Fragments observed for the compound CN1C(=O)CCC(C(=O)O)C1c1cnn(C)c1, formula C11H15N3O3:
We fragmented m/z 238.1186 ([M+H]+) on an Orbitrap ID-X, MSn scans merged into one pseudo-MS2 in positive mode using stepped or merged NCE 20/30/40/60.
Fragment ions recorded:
Dominant: m/z 220.1082 [C11H14N3O2+], 178.0976 [C9H12N3O+], 121.0759 [C7H9N2+]
Intermediate: m/z 192.1132 [C10H14N3O+], 124.0867 [C6H10N3+], 189.0660 [C10H9N2O2+], 94.0649 [C6H8N+], 119.0602 [C7H7N2+], 147.0552 [C8H7N2O+], 163.0867 [C9H11N2O+], 58.0286 [C2H4NO+], 238.1188 [C11H16N3O3+]
